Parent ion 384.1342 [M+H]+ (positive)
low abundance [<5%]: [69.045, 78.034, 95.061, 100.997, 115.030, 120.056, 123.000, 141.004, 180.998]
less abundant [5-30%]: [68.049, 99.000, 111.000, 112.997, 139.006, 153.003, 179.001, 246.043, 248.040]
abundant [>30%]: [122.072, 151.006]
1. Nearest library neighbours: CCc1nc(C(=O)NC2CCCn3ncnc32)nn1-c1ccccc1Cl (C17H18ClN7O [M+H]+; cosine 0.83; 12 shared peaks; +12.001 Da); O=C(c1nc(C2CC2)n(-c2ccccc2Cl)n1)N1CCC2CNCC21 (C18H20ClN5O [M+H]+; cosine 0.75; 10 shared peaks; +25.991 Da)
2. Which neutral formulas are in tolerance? C18H18ClN7O (+2.1 ppm), C16H22N3O6P (+6.0 ppm), C11H22F4N3O5P (+9.4 ppm); 119 CHNOPSFCl formulas within 10 ppm
3. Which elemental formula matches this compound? C18H18ClN7O
4. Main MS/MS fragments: 246.043 C12H9ClN3O+; 122.072 C6H8N3+; 120.056 C6H6N3+; 111.000 C6H4Cl+; 68.049 C4H6N+
5. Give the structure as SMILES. O=C(NC1CCCn2ncnc21)c1nc(C2CC2)n(-c2ccccc2Cl)n1
6. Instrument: Bruker timsTOF Pro 2
7. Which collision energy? 60 eV
8. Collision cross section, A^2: 196.6
